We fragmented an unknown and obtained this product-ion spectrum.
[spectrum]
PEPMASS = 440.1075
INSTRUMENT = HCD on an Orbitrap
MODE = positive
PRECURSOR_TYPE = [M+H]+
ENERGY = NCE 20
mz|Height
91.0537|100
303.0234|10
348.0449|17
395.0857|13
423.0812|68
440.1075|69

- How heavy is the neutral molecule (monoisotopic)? 439.1008
- What's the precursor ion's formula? C21H23BrN5O+
- Product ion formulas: 423.0812 C21H20BrN4O+, 395.0857 C20H20BrN4+, 348.0449 C14H15BrN5O+, 303.0234 C13H12BrN4+, 91.0537 C7H7+
- Propose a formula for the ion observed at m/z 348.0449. C14H15BrN5O+
- What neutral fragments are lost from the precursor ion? H3N (ammonia) to 423.0812; CH3NO (formamide (or NH3 + CO)) to 395.0857; C7H8 (toluene) to 348.0449
- Anything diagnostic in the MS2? 91.0537 = benzyl/tropylium
- Elemental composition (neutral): C21H22BrN5O
- Calculate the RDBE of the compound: 13
- What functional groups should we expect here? amide; benzene ring; piperidine; aryl bromide
- Structure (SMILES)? Brc1cccc(-c2nnc(N3CCC(C(N)=O)CC3)n2Cc2ccccc2)c1
- What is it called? 1-[4-benzyl-5-(3-bromophenyl)-4H-1,2,4-triazol-3-yl]piperidine-4-carboxamide
